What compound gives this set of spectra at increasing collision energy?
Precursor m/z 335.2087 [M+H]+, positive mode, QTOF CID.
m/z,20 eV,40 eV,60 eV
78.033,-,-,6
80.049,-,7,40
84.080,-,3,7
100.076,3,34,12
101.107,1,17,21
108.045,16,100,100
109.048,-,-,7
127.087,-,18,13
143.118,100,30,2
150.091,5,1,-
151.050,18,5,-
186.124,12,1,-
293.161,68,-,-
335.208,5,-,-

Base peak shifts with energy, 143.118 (C7H15N2O+) first, then 108.045 (C6H6NO+) at the top of the ramp.
Question: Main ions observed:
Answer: 293.161 C14H21N4O3+, 186.124 C8H16N3O2+, 151.050 C7H7N2O2+, 143.118 C7H15N2O+, 127.087 C6H11N2O+, 108.045 C6H6NO+, 101.107 C5H13N2+, 100.076 C5H10NO+
Question: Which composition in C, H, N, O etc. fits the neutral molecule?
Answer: C17H26N4O3
Question: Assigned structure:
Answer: CC(=O)N1CCCN(C(=O)NCc2cccnc2OC(C)C)CC1
